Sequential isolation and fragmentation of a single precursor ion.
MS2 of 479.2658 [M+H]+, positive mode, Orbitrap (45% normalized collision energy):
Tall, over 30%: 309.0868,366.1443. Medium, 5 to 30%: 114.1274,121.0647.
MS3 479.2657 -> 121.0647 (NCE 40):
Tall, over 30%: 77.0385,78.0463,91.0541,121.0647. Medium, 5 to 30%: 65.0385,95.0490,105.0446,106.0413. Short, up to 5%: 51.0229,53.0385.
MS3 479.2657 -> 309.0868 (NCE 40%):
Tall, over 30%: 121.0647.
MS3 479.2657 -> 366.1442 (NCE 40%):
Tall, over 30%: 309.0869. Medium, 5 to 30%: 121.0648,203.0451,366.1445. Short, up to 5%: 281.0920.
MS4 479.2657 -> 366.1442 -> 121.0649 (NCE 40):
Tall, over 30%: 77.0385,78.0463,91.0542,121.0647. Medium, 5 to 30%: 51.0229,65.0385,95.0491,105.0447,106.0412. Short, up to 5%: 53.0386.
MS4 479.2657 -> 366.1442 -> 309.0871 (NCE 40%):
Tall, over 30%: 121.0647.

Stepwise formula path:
C27H35N4O4+ -(C19H26N4O3)-> C8H9O+
C27H35N4O4+ -(C10H22N2)-> C17H13N2O4+
C27H35N4O4+ -(C7H15N)-> C20H20N3O4+ -(C12H11N3O3)-> C8H9O+
C27H35N4O4+ -(C7H15N)-> C20H20N3O4+ -(C3H7N)-> C17H13N2O4+
1. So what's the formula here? C27H34N4O4
2. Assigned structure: c1cc(OC)ccc1Cn1c(=O)[nH]c2cc(C(=O)NCCCN3CCCCC3CC)ccc2c1=O
